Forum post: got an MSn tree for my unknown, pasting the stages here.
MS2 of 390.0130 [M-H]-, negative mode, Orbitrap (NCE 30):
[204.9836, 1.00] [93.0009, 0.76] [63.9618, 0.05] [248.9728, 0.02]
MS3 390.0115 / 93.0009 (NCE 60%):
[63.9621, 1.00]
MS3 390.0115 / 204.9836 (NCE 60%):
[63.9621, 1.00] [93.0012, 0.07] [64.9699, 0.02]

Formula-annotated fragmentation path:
C14H11ClF2N3O4S-, minus C12H6ClF2N3O2 gives C2H5O2S-
Formula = C14H12ClF2N3O4S
Smiles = CCS(=O)(=O)c1ncc(Cl)c(C(=O)Nc2ccc(OC(F)F)cc2)n1
Name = 5-chloro-N-[4-(difluoromethoxy)phenyl]-2-(ethylsulfonyl)pyrimidine-4-carboxamide
